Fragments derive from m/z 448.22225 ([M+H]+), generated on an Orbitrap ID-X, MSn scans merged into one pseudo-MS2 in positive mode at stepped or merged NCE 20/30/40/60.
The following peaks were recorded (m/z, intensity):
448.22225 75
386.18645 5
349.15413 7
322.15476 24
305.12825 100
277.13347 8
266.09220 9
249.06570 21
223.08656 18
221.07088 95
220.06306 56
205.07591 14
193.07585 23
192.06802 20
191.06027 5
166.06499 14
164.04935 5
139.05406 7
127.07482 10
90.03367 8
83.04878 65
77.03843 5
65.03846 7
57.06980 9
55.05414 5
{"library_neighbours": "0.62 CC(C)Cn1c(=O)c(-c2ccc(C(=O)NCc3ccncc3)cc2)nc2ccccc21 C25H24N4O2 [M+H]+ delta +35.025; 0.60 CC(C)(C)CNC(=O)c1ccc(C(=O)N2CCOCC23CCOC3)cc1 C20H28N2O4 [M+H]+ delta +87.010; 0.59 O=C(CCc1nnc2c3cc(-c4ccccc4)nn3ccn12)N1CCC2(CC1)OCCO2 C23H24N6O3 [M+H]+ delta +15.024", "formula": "C26H29N3O4", "fragments": "305.12825 C19H17N2O2+, 221.07088 C14H9N2O+, 83.04878 C5H7O+", "class": "Organoheterocyclic compounds > Piperidines", "name": "3-(4-{1,4-DIOXA-8-AZASPIRO[4.5]DECANE-8-CARBONYL}PHENYL)-1-(2-METHYLPROPYL)-1,2-DIHYDROQUINOXALIN-2-ONE", "smiles": "C12(CCN(C(=O)c3ccc(-c4nc5ccccc5n(CC(C)C)c4=O)cc3)CC1)OCCO2"}
